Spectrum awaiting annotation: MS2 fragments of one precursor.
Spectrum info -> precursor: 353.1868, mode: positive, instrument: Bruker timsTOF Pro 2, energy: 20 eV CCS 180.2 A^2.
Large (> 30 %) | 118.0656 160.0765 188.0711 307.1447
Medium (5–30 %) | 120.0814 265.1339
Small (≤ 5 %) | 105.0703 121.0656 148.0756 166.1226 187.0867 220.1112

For [M+H]+ the neutral molecule weighs 353.1868 - 1.0073 = 352.1795.
The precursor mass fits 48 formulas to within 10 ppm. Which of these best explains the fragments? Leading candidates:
C14H24N8OS +0.4 ppm, 97%
C21H24N2O3 +2.4 ppm, 100%
C15H25N6O2P +5.3 ppm, 99%
C14H21FN8O2 +6.7 ppm, 99%
Assigned: C21H24N2O3; ppm error +2.4; rings + double bonds 11.
Fragment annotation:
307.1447 C19H19N2O2+, loss of ethanol (C2H6O)
265.1339 C17H17N2O+, loss of C4H8O2
188.0711 C11H10NO2+, loss of C10H15NO
160.0765 C10H10NO+, loss of C11H15NO2
118.0656 C8H8N+, loss of C13H17NO3
Suggested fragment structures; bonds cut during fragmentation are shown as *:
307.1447 *Cc1ccccc1CNC(=O)C1Cc2ccccc2N1C(C)=O
265.1339 *Cc1ccccc1CNC(=O)C1Cc2ccccc2N1*
188.0711 *C(=O)C1Cc2ccccc2N1C(C)=O
160.0765 *C1Cc2ccccc2N1C(C)=O
Record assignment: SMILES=CCOCc1ccccc1CNC(=O)C1Cc2ccccc2N1C(C)=O; formula=C21H24N2O3
